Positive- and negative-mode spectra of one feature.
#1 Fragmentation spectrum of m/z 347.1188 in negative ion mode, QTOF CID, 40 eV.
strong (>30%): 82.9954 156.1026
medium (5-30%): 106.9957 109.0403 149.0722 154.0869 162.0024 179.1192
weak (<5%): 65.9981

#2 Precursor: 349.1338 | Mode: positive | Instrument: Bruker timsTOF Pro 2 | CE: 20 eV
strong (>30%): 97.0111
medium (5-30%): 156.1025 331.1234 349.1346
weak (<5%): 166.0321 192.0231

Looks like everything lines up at 348.1261 from 347.1188 as [M-H]-, 348.1265 from 349.1338 as [M+H]+ neutral.
1. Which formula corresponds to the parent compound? C16H20N4O3S
2. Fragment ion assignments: from the [M+H]+ precursor, 331.1234 C16H19N4O2S+; 192.0231 C8H6N3OS+; 156.1025 C8H14NO2+; 97.0111 C5H5S+
3. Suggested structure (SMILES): C(CC(=O)O)C1CCCN(C(=O)c2cn(Cc3cccs3)nn2)C1
